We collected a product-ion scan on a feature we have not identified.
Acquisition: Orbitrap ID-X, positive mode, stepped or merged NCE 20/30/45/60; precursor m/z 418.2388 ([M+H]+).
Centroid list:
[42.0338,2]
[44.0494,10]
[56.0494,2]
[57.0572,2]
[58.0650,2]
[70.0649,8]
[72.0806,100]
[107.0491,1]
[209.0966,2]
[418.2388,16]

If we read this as [M+H]+, the neutral should be 418.2388 - 1.0073 = 417.2315 Da.
Accurate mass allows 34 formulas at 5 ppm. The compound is C27H31NO3 (+2.7 ppm, 13 rings plus double bonds).
So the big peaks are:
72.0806 C4H10N+, loss of C23H22O3
70.0649 C4H8N+, loss of C23H24O3
44.0494 C2H6N+, loss of C25H26O3
Record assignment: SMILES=CN(C)CCOc1ccc(C(=C(CCCO)c2ccccc2)c2ccc(O)cc2)cc1; formula=C27H31NO3
Any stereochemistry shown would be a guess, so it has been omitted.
